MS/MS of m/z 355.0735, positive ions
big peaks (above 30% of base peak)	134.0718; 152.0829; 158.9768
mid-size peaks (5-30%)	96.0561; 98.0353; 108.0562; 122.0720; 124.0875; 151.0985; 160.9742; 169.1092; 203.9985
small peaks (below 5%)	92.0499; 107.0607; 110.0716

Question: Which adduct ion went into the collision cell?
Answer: [M+H]+
Question: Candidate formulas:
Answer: C21H10F4O (-1.6 ppm), C15H16Cl2N4O2 (+3.4 ppm), C18H12ClFN4O (-6.1 ppm), C11H22ClF2O4PS (+8.3 ppm); 140 CHNOPSFCl formulas within 10 ppm
Question: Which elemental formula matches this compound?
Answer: C15H16Cl2N4O2
Question: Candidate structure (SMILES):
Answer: O=C(Cc1c(Cl)cccc1Cl)NCC1CCC(c2ncn[nH]2)O1
Question: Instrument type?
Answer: Bruker timsTOF Pro 2
Question: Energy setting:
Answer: 40 eV
Question: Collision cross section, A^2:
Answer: 178.0
